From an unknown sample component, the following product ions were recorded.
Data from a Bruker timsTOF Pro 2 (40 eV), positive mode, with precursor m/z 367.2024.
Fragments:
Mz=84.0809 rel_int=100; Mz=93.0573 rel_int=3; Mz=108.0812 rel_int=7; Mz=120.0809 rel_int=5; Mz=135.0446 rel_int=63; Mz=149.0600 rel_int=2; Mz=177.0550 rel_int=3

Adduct [M+H]+ -> M = 367.2024 - 1.0073 = 366.1951 Da
Of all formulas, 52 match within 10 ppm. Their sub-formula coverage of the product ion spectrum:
C15H26N8OS +0.3 ppm, 100%
C19H27FN2O4 -1.0 ppm, 100%
C22H26N2O3 +2.1 ppm, 100%
C17H27ClN6O +4.5 ppm, 100%
Equal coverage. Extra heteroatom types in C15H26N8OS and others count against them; C22H26N2O3 stands (+2.1 ppm, RDBE 11).
Candidate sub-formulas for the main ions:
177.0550 C10H9O3+, loss of C12H18N2
135.0446 C8H7O2+, loss of C14H20N2O; methylenedioxybenzyl or methoxybenzoyl
120.0809 C8H10N+, loss of C14H17NO3
108.0812 C7H10N+, loss of C15H17NO3
93.0573 C6H7N+, loss of C16H20NO3
84.0809 C5H10N+, loss of C17H17NO3; tetrahydropyridinium (piperidine type)
The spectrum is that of 3-(1,3-dioxaindan-5-yl)-1-{4-[methyl(phenyl)amino]piperidin-1-yl}propan-1-one, C22H26N2O3, SMILES CN(c1ccccc1)C1CCN(C(=O)CCc2ccc3c(c2)OCO3)CC1.
